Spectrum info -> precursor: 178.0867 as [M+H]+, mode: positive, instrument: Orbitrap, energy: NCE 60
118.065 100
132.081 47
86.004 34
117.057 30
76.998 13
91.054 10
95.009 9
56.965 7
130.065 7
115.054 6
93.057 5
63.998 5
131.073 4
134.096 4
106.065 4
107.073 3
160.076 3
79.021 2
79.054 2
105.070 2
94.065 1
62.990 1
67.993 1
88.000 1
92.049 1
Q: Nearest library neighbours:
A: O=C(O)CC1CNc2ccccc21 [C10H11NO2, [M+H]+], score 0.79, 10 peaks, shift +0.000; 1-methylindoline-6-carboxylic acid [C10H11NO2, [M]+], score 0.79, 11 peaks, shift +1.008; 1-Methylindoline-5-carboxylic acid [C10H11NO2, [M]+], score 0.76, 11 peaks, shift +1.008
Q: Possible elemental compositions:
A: C10H11NO2 (+2.5 ppm), C7H12FNO3 (-3.9 ppm)
Q: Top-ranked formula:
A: C10H11NO2
Q: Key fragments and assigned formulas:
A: 132.081 C9H10N+; 131.073 C9H9N+; 130.065 C9H8N+; 118.065 C8H8N+; 117.057 C8H7N+; 115.054 C9H7+; 93.057 C6H7N+; 91.054 C7H7+
Q: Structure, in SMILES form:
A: Cc1ccncc1C1CC1C(=O)O
